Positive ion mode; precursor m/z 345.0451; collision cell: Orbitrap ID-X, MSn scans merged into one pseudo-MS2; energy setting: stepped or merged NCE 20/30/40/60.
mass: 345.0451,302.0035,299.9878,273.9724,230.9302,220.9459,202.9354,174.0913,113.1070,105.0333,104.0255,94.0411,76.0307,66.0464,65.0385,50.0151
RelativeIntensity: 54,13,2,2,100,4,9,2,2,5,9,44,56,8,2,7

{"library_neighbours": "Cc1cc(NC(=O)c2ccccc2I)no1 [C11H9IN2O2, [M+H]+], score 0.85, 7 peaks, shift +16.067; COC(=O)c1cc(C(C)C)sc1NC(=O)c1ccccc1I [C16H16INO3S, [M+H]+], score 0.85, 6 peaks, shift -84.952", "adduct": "[M+H]+", "neutral_mass": "344.0386", "formula": "C13H17IN2O", "groups": "amide, tertiary amine, benzene ring, piperazine", "smiles": "CCN1CCN(C(=O)c2ccccc2I)CC1"}
